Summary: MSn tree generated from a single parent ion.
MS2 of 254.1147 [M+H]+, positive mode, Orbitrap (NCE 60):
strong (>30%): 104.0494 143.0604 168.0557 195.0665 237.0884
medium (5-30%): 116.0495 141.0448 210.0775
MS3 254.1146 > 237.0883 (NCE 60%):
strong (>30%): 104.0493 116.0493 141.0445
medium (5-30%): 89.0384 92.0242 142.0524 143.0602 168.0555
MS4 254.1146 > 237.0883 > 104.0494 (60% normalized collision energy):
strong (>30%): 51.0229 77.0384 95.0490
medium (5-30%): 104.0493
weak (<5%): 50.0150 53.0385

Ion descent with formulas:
C12H12N7+ -(H3N)-> C12H9N6+
Q: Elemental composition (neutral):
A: C12H11N7
Q: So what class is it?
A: Pteridines and derivatives
Q: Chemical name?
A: triamterene
Q: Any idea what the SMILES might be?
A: Nc1nc(N)c2nc(-c3ccccc3)c(N)nc2n1
